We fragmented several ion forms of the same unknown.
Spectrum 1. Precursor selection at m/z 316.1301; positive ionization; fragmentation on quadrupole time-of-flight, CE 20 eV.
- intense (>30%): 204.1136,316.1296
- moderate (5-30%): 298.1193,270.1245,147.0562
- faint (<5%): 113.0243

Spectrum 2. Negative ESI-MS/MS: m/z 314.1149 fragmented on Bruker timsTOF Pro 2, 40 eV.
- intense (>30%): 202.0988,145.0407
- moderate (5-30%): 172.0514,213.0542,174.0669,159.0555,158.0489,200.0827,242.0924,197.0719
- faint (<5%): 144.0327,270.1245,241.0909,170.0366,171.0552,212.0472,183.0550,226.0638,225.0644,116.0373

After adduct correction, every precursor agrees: 315.1228 from 316.1301 as [M+H]+, 315.1222 from 314.1149 as [M-H]-.
Q: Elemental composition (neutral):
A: C16H17N3O4
Q: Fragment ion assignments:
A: from the [M-H]- precursor, 202.0988 C11H12N3O-, 174.0669 C9H8N3O-, 172.0514 C9H6N3O-, 159.0555 C9H7N2O-, 145.0407 C8H5N2O-
Q: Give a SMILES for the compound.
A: CCN(Cc1nc2ccccc2c(=O)[nH]1)C(=O)C1CC1C(=O)O
Q: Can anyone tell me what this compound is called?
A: 2-{ethyl[(4-oxo-3,4-dihydroquinazolin-2-yl)methyl]carbamoyl}cyclopropane-1-carboxylic acid
